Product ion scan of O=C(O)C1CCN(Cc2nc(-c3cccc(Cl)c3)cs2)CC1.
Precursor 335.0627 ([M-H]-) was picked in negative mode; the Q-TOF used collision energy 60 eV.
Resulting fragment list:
81.9767|0.05
130.9956|0.05
158.0060|0.21
166.9726|1.00
193.9838|0.54
Collision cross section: 193.3
